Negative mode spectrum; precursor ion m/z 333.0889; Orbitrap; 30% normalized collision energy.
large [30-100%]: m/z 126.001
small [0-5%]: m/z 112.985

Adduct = [M-H]-
Formula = C14H17F3N2O2S
Precursor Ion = C14H16F3N2O2S-
Fragments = 126.001 C5H4NOS-
Groups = amide, thiophene, trifluoromethyl
Smiles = NC(=O)c1ccc(C(=O)NCC2CCC(C(F)(F)F)CC2)s1
